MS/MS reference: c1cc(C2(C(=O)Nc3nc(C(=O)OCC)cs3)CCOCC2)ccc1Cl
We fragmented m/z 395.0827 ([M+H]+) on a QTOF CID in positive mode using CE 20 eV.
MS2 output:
{125.015, 3} = C7H6Cl+
{126.997, 3} = C4H3N2OS+
{165.047, 3} = C10H10Cl+
{173.038, 26}
{177.047, 2} = C11H10Cl+
{195.058, 61} = C11H12ClO+
{349.042, 35} = C16H14ClN2O3S+
{367.050, 2} = C16H16ClN2O4S+
{395.084, 100} = C18H20ClN2O4S+
